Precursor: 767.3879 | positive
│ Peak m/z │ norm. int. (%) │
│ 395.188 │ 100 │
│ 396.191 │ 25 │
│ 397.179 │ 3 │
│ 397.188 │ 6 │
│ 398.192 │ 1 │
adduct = [2M+Na]+
formula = C20H28N4OS
fragments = 395.188 C20H28N4NaOS+
instrument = Bruker timsTOF Pro 2
collision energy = 40 eV
ccs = 291.8
